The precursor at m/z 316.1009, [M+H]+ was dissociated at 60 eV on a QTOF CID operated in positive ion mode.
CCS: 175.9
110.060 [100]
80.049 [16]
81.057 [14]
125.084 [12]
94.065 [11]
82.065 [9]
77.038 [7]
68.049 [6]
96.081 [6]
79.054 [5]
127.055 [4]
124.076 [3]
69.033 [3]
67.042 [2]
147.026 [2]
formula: C17H17NO3S
fragments: 125.084 C7H11NO+; 110.060 C6H8NO+; 94.065 C6H8N+; 81.057 C5H7N+; 80.049 C5H6N+
rdbe: 10
smiles: CC(C)c1cnc(CS(=O)(=O)c2ccc3ccccc3c2)o1
